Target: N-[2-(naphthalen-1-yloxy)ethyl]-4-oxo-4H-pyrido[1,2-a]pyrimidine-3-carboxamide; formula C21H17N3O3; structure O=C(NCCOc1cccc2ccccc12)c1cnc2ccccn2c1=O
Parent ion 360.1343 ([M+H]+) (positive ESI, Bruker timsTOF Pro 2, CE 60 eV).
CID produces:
MZ: [78.0348,105.0453,115.0550,119.0608,127.0545,131.0608,132.0690,144.0565,145.0766,160.0637,172.0511,173.0350]
abundance: [1000,349,66,55,61,275,255,58,159,109,211,76]
annotation: [null,null,"C9H7+","C7H7N2+","C10H7+","C8H7N2+",null,"C8H6N3+",null,null,"C9H6N3O+","C9H5N2O2+"]
CCS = 171.5
